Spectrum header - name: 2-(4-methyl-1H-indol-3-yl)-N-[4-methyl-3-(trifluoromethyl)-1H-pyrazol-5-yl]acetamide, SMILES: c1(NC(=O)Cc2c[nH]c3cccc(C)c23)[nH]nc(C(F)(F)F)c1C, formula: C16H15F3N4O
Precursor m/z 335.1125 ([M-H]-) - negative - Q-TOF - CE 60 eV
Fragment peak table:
# dominant (above 30% of base peak)
144.038, 124.032 [C5H3FN3-], 164.045 [C5H5F3N3-]
# intermediate (5-30%)
96.026, 76.019, 142.066 [C10H8N-], 190.024 [C6H3F3N3O-], 170.017 [C6H2F2N3O-]
